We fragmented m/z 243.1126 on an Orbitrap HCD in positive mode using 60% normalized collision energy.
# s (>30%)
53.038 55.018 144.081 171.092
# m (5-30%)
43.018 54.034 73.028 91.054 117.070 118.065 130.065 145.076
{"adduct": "[M+H]+", "formula": "C14H14N2O2", "rdbe": "9", "smiles": "O=C(O)C1CCC1n1cc(-c2ccccc2)cn1"}
